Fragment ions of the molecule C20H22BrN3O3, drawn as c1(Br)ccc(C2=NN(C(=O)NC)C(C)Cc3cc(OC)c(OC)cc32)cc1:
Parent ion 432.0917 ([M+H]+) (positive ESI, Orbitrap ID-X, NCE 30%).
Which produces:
over 30%	322.1308	321.1232	307.1076	276.1256	204.1018	177.0910
5 to 30%	432.0911	375.0700	308.1151	293.1281	291.1126	203.0941	176.0706
up to 5%	401.0492	343.0315	263.1170
